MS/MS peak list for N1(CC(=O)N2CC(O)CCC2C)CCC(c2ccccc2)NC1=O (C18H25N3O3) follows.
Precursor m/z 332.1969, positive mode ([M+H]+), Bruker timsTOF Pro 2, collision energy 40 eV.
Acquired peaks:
<p m="85.0399" h="37"/> "C3H5N2O+"
<p m="91.0545" h="51"/> "C7H7+"
<p m="98.0967" h="4"/> "C6H12N+"
<p m="116.1071" h="5"/> "C6H14NO+"
<p m="117.0703" h="3"/> "C9H9+"
<p m="119.0859" h="63"/> "C9H11+"
<p m="146.0970" h="79"/> "C10H12N+"
<p m="189.1027" h="100"/> "C11H13N2O+"
<p m="217.0979" h="10"/> "C12H13N2O2+"
Ion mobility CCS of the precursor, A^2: 181.2
